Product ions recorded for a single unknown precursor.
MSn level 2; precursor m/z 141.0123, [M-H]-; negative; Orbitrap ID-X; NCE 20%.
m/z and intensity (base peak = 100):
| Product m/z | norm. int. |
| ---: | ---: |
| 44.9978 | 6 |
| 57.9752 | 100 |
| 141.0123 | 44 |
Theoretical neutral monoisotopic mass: 142.0201. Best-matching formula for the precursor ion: C5H5N2OS-. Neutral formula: C5H6N2OS. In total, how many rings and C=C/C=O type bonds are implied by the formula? 4. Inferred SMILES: c1(=O)cc(C)[nH]c(S)n1. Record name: methylthiouracil.
